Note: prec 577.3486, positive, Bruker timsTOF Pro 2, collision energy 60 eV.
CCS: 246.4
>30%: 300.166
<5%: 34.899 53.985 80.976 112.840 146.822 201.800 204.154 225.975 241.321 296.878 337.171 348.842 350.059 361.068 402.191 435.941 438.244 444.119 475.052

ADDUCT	[2M+Na]+
NEUTRAL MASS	277.1790
FORMULA	C15H23N3O2
PRECURSOR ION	C30H46N6NaO4+
GROUPS	amide, secondary amine, pyrrolidine
SMILES	CCCc1nc(C(=O)N2CCC3CNCC3CC2)co1
